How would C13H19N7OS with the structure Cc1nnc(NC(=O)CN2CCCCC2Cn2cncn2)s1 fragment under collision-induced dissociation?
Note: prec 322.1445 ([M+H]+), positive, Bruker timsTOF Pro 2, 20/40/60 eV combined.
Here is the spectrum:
strong (>30%): 110.098 [C7H12N+] 179.130 [C9H15N4+] 253.113 [C11H17N4OS+] 322.145 [C13H20N7OS+]
medium (5-30%): 82.067 [C5H8N+] 138.092 [C8H12NO+] 225.118 [C10H17N4S+]
weak (<5%): 128.029 [C4H6N3S+]
